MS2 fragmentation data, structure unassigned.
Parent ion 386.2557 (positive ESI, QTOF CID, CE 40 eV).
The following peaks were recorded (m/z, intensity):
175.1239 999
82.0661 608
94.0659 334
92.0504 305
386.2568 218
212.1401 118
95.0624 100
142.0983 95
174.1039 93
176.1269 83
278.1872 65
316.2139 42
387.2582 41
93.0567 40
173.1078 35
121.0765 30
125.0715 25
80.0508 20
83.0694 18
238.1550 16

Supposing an [M+H]+ ion, M works out to 386.2557 - 1.0073 = 385.2484 Da.
Within 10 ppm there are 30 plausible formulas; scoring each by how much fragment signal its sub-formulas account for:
C18H32FN5O3 -1.3 ppm, 71%
C21H31N5O2 +1.7 ppm, 73%
C19H36N3O3P -2.6 ppm, 68%
Result: C21H31N5O2 explains the most MS/MS signal at +1.7 ppm, RDBE 9.
Assign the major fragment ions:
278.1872 C15H24N3O2+, loss of C6H8N2
212.1401 C10H18N3O2+, loss of C11H14N2
175.1239 C11H15N2+, loss of C10H17N3O2
174.1039 C10H12N3+, loss of C11H20N2O2
142.0983 C6H12N3O+, loss of C15H20N2O
95.0624 C5H7N2+, loss of C16H25N3O2
94.0659 C6H8N+, loss of C15H24N4O2
92.0504 C6H6N+, loss of C15H26N4O2
82.0661 C5H8N+, loss of C16H24N4O2
These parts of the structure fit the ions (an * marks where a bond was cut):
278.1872 *CCC(CC*)N1C(=O)NC2CN(C(=O)C(C)C)CCC21
212.1401 *N1C(=O)NC2CN(C(=O)C(C)C)CCC21
175.1239 *C1CCN(Cc2cccnc2)CC1
142.0983 *N1CCC2C(C1)NC(=O)N2*
Confirmed: CC(C)C(=O)N1CCC2C(C1)NC(=O)N2C1CCN(Cc2cccnc2)CC1 (C21H31N5O2).
